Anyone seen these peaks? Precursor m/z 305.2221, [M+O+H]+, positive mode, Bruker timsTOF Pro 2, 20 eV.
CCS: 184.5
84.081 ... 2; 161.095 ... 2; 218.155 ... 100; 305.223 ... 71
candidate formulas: C18H28N2O (-0.9 ppm), C11H25FN8 (+4.5 ppm), C15H29FN2O2 (-4.8 ppm), C16H33O2P (-6.6 ppm), C17H33ClO (-7.2 ppm)
formula: C18H28N2O
fragments: 218.155 C14H20NO+
groups: amide, tertiary amine, benzene ring, pyrrolidine
smiles: CC(C)(C)c1ccc(C(=O)NCCCN2CCCC2)cc1
name: 4-tert-butyl-N-[3-(pyrrolidin-1-yl)propyl]benzamide
